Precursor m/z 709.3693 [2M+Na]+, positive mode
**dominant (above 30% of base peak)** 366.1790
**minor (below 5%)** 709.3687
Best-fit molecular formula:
C19H25N3O3
Which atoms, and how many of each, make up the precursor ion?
C38H50N6NaO6+
Instrument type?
Bruker timsTOF Pro 2
CE:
20 eV
CCS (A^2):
258.6
